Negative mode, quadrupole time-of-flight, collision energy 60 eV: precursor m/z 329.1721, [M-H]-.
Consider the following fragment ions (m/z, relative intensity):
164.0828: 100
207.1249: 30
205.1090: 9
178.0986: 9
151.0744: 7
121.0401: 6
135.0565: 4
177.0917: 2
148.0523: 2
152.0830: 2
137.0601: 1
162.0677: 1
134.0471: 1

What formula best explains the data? C16H22N6O2. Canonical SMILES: Cc1cnn(CC(=O)N2CCC(c3cc(O)nc(N(C)C)n3)C2)c1.
